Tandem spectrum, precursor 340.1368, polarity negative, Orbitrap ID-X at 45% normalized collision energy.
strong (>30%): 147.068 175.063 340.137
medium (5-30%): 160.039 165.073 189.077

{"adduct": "[M-H]-", "neutral_mass": "341.1449", "formula": "C20H23NO2S", "precursor_ion": "C20H22NO2S-", "fragments": "175.063 C10H9NO2-, 165.073 C10H13S-, 160.039 C9H6NO2-, 147.068 C9H9NO-", "smiles": "CC(=O)Nc1ccc(C(=O)CSc2ccc(C(C)(C)C)cc2)cc1"}
